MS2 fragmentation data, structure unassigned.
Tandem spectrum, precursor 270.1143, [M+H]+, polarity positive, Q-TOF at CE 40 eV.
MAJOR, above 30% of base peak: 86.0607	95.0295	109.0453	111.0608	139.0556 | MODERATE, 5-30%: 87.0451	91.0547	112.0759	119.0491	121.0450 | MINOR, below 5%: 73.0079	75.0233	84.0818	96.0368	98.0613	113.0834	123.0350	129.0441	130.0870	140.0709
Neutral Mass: 269.1063
Formula: C13H16FNO4
Rdbe: 6
Groups: carboxylic acid, amide, benzene ring, aryl fluoride
Smiles: CC(Oc1ccc(F)cc1)C(=O)NCCCC(=O)O
Name: 4-[2-(4-fluorophenoxy)propanamido]butanoic acid
